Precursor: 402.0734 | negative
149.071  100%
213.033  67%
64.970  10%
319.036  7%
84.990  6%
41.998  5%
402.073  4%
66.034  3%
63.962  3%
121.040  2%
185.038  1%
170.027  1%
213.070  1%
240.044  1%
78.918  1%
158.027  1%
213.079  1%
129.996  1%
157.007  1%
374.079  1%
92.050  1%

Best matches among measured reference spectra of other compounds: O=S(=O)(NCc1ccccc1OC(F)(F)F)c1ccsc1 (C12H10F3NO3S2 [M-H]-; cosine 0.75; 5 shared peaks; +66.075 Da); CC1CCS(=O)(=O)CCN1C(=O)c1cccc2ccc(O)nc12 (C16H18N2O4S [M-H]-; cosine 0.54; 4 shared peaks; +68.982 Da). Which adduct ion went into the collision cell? [M-H]-. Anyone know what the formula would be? C16H16F3N3O4S. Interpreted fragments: 213.033 C8H9N2O3S-; 84.990 CF3O-; 66.034 C4H4N-; 64.970 HO2S-; 41.998 CNO-. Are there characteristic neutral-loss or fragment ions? 41.998 = cyanate. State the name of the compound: 1-OXO-N-{[4-(TRIFLUOROMETHOXY)PHENYL]METHYL}-1H,2H,3H,4H,5H-PYRROLO[1,2-A][1,4]DIAZEPINE-8-SULFONAMIDE. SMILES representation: O=C1NCCCn2cc(S(=O)(=O)NCc3ccc(OC(F)(F)F)cc3)cc21. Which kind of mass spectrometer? Orbitrap ID-X. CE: 45% (normalized).
